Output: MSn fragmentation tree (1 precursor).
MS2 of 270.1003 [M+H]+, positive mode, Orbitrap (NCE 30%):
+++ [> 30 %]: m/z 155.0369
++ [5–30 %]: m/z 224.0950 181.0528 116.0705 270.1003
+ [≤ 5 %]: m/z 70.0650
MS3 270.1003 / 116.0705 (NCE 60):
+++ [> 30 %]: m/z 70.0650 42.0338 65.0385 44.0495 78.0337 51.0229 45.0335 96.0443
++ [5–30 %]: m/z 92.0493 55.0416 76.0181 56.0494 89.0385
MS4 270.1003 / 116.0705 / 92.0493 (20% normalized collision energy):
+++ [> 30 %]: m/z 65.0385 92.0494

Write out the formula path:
C12H17ClN3O2+, minus C7H7ClN2 gives C5H10NO2+
Chemical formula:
C12H16ClN3O2
Name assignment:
2-[4-(5-chloropyridin-2-yl)piperazin-1-yl]propanoic acid
Proposed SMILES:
OC(=O)C(C)N1CCN(c2ccc(Cl)cn2)CC1
